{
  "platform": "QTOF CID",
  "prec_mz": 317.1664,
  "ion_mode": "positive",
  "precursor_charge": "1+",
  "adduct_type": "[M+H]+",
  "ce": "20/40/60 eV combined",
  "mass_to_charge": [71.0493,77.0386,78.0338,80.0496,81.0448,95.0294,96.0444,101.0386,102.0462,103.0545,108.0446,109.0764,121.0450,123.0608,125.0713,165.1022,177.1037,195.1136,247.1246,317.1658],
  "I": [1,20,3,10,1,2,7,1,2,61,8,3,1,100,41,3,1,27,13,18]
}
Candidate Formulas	C11H21FN8S (-0.8 ppm), C18H21FN2O2 (+1.3 ppm), C12H27Cl2FN4 (-1.8 ppm), C18H24N2OS (-5.7 ppm), C14H17FN8 (+9.8 ppm); 34 CHNOPSFCl formulas within 10 ppm
Formula	C18H21FN2O2
Smiles	c1(C(C)NCc2ccnc(OC3CCOC3)c2)cccc(F)c1
